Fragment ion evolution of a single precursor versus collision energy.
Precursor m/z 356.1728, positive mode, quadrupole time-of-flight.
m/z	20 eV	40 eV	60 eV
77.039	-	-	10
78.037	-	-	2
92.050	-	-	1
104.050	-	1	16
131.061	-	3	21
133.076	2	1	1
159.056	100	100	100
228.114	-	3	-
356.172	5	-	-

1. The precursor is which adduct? [M+H]+
2. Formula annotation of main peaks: 159.056 C9H7N2O+; 131.061 C8H7N2+
3. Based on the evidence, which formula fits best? C18H21N5O3
4. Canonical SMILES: CCn1cc(OC2COCC2NC(=O)c2cnn3ccc(C)cc23)cn1
5. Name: N-[(3S,4S)-4-[(1-ethyl-1H-pyrazol-4-yl)oxy]oxolan-3-yl]-5-methylpyrazolo[1,5-a]pyridine-3-carboxamide
